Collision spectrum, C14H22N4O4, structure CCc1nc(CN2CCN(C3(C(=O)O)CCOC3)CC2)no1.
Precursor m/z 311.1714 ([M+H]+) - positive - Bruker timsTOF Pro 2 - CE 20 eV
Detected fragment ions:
98.084 201 C5H10N2+
197.093 39 C9H13N2O3+
213.124 999 C10H17N2O3+
265.166 112 C13H21N4O2+
311.172 611 C14H23N4O4+
